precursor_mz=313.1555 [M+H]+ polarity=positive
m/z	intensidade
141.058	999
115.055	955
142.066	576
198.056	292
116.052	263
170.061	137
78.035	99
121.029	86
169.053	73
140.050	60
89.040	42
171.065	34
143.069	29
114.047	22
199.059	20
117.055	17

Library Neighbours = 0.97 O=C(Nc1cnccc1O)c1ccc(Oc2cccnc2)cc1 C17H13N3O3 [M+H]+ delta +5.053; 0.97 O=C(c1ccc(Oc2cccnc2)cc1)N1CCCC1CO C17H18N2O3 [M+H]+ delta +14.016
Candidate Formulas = C10H22ClFN6O2 (+1.7 ppm), C18H20N2O3 (+2.7 ppm), C13H21ClN6O (+5.4 ppm); 36 CHNOPSFCl formulas within 10 ppm
Formula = C18H20N2O3
Smiles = CCOC1CCN(C(=O)c2ccc(Oc3cccnc3)cc2)C1
Instrument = Bruker timsTOF Pro 2
Collision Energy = 60 eV
Ccs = 180.7
